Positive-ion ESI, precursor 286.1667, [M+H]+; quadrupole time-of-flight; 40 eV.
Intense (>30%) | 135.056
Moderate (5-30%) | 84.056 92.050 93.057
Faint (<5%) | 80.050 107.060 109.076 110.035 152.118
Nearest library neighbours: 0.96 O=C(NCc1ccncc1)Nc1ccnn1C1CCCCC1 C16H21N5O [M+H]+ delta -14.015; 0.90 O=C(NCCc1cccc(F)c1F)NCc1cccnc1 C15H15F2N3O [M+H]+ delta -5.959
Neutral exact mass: 285.1590
Formula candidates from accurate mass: C15H19N5O (+1.6 ppm), C14H23NO5 (+6.3 ppm), C9H24ClN5O3 (+9.3 ppm), C8H24N5O4P (+9.9 ppm); 15 CHNOPSFCl formulas within 10 ppm
Empirical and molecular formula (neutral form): C15H19N5O
SMILES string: O=C(NCc1ccncc1)Nc1ccnn1C1CCCC1
